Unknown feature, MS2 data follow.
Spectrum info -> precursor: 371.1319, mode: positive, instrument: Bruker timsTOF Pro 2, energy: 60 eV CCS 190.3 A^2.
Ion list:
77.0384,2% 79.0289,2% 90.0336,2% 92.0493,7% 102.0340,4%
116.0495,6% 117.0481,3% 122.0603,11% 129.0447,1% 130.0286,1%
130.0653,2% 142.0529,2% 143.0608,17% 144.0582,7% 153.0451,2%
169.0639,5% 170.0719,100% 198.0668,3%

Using [M+H]+, the arithmetic 371.1319 - 1.0073 gives 370.1246 Da for M.
Taking C19H16F2N4O2 from the 118 candidates at 10 ppm (+1.3 ppm error, RDBE 13).
MS2 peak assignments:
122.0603 C7H8NO+, loss of C12H9F2N3O
116.0495 C8H6N+, loss of C11H11F2N3O2
102.0340 C7H4N+, loss of C12H13F2N3O2
92.0493 C6H6N+, loss of C13H11F2N3O2
Output: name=N-[4-(difluoromethoxy)-3-methylphenyl]-3-[(pyrimidin-2-yl)amino]benzamide; formula=C19H16F2N4O2; smiles=Cc1cc(NC(=O)c2cccc(Nc3ncccn3)c2)ccc1OC(F)F
